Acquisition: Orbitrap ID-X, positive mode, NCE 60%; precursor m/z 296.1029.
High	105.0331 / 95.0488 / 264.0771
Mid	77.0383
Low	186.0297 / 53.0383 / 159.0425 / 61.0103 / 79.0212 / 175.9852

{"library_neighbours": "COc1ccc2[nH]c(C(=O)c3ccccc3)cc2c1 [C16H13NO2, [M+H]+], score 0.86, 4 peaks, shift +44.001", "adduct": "[M+H]+", "candidate_formulas": "C16H13N3O3 (-0.2 ppm), C9H18F4NO3P (-1.4 ppm), C10H18ClF4NO2 (-2.0 ppm), C9H19ClN5O2P (-2.9 ppm), C11H16F3N3OS (-3.4 ppm); 19 CHNOPSFCl formulas within 5 ppm", "formula": "C16H13N3O3", "fragments": "264.0771 C15H10N3O2+; 186.0297 C9H4N3O2+; 105.0331 C7H5O+; 77.0383 C6H5+", "class": "Benzene and substituted derivatives / Benzophenones", "name": "mebendazole", "smiles": "COC(=O)Nc1nc2ccc(C(=O)c3ccccc3)cc2[nH]1"}
